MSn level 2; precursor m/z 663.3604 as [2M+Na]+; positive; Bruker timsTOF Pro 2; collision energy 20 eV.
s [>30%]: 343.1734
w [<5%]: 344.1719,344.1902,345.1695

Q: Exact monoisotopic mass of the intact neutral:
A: 320.1848
Q: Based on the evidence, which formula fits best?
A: C16H24N4O3
